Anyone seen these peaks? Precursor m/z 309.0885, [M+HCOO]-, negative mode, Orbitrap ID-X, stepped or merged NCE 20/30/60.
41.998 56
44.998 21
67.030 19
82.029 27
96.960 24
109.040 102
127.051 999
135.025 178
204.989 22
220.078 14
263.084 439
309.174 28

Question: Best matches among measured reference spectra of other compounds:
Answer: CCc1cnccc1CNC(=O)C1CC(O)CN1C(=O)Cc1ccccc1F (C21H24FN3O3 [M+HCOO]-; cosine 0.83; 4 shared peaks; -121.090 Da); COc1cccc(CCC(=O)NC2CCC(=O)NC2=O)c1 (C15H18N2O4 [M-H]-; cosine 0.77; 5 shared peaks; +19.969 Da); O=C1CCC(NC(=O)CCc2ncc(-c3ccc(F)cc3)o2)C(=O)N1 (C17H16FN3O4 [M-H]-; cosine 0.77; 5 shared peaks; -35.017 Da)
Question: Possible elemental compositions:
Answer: C11H15F3N2S (-1.9 ppm), C13H13FN2O3 (-2.7 ppm), C14H17O3P (-4.7 ppm); 15 CHNOPSFCl formulas within 5 ppm
Question: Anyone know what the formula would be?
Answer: C13H13FN2O3
Question: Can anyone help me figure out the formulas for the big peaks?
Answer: 263.084 C13H12FN2O3-, 135.025 C8H4FO-, 127.051 C5H7N2O2-
Question: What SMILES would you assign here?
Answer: O=C1CCC(NC(=O)Cc2ccc(F)cc2)C(=O)N1
